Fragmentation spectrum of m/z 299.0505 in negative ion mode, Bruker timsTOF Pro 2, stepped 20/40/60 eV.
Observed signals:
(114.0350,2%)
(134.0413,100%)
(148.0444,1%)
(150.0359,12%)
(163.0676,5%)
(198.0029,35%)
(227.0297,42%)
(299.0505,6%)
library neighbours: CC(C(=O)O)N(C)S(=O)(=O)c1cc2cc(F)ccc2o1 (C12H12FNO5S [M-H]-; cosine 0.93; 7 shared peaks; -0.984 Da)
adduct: [M-H]-
formula: C12H13FN2O4S
precursor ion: C12H12FN2O4S-
groups: carboxylic acid, nitrile, sulfonamide, benzene ring, aryl fluoride
smiles: Cc1cc(F)cc(C#N)c1S(=O)(=O)N(C)C(C)C(=O)O
